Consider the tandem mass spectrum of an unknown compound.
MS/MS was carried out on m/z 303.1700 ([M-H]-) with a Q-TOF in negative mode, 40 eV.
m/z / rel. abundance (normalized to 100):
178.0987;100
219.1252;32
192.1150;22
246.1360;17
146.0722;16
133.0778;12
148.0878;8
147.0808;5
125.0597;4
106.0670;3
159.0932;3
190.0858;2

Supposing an [M-H]- ion, M works out to 303.1700 + 1.0073 = 304.1773 Da.
Even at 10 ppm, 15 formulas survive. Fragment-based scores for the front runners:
C15H23F3N2O +3.4 ppm, 88%
C13H20N8O +4.2 ppm, 100%
C17H24N2O3 -4.7 ppm, 99%
Chosen: C13H20N8O. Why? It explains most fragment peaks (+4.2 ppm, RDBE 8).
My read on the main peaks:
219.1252 C11H15N4O-, loss of C2H4N4
192.1150 C10H14N3O-, loss of C3H5N5
178.0987 C9H12N3O-, loss of C4H7N5
148.0878 C8H10N3-, loss of C5H9N5O
146.0722 C8H8N3-, loss of C5H11N5O
133.0778 C8H9N2-, loss of C5H10N6O
Pieces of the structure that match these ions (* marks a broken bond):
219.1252 *N1CC(c2nc(COC)n[nH]2)C(C2CC2)C1
178.0987 *C(c1nc(COC)n[nH]1)C(*)C1CC1
Formula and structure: C13H20N8O; COCc1n[nH]c(C2CN(c3nnnn3C)CC2C2CC2)n1
